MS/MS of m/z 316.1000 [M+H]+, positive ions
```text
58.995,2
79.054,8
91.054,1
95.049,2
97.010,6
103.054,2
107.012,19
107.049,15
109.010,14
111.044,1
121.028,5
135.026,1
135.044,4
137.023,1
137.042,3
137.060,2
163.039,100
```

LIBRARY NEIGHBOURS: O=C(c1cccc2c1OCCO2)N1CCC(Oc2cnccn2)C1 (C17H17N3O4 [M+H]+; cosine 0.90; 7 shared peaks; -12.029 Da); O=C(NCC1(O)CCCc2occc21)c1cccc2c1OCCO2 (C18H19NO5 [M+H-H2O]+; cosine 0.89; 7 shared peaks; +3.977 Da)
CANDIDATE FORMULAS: C17H17NO3S (-0.6 ppm), C15H11F2N5O (-1.4 ppm), C9H21N3O5S2 (+1.5 ppm), C10H11F6N5 (+2.7 ppm), C12H17F4NO2S (+3.5 ppm); 24 CHNOPSFCl formulas within 5 ppm
FORMULA: C17H17NO3S
FRAGMENTS: 163.039 C9H7O3+; 109.010 C6H5S+; 107.049 C7H7O+; 107.012 C6H3O2+; 79.054 C6H7+
GROUPS: amide, benzene ring, thiophene
SMILES: O=C(NCC1(c2ccsc2)CC1)c1cccc2c1OCCO2
NAME: N-{[1-(thiophen-3-yl)cyclopropyl]methyl}-2,3-dihydro-1,4-benzodioxine-5-carboxamide
INSTRUMENT: Orbitrap ID-X
COLLISION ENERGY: 60% (normalized)
